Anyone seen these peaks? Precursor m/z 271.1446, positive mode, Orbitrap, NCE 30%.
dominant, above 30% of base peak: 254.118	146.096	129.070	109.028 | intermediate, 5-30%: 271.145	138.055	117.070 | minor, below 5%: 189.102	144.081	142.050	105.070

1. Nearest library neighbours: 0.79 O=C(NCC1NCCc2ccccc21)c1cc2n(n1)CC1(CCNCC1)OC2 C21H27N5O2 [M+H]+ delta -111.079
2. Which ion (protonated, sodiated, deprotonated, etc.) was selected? [M+H]+
3. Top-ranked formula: C16H18N2O2
4. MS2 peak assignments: 254.118 C16H16NO2+; 146.096 C10H12N+; 144.081 C10H10N+; 138.055 C7H8NO2+; 129.070 C10H9+; 117.070 C9H9+; 109.028 C6H5O2+; 105.070 C8H9+
5. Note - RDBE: 9
